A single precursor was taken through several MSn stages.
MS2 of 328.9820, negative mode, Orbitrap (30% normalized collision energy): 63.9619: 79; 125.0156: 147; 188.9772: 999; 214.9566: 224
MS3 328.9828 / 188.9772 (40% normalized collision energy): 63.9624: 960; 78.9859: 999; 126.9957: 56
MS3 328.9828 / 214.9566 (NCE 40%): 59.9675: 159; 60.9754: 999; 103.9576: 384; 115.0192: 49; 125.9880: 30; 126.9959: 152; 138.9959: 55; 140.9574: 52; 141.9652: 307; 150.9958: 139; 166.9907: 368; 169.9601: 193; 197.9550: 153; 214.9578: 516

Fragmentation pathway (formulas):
C12H10ClN2O3S2-, minus C4H6N2S gives C8H4ClO3S-
Ionized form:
[M-H]-
Elemental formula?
C12H11ClN2O3S2
State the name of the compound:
2-[(4-chlorophenyl)sulfonyl]-N-(4-methyl-1,3-thiazol-2-yl)acetamide
Propose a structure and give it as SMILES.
n1c(C)csc1NC(=O)CS(=O)(=O)c1ccc(Cl)cc1
